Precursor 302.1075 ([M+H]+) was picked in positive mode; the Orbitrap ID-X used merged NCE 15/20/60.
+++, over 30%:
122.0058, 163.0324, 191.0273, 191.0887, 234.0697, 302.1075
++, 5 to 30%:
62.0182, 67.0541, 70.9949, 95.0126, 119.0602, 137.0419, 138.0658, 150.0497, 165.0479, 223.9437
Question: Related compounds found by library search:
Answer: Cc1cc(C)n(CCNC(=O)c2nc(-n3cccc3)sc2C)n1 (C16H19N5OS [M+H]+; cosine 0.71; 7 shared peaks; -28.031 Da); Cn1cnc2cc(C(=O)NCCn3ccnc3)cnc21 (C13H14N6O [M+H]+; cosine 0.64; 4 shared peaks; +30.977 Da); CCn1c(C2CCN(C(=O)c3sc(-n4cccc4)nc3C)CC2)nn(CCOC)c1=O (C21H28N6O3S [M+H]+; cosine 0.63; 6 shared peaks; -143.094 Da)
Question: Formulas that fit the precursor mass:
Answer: C14H21ClNO2P (+1.3 ppm), C14H15N5OS (+1.6 ppm), C9H10F3N9 (-3.0 ppm); 18 CHNOPSFCl formulas within 5 ppm
Question: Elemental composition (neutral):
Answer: C14H15N5OS
Question: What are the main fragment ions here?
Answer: 234.0697 C11H12N3OS+; 191.0273 C9H7N2OS+; 165.0479 C8H9N2S+; 163.0324 C8H7N2S+; 138.0658 C6H8N3O+
Question: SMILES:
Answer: Cc1nc(-n2cccc2)sc1C(=O)NCCn1cccn1
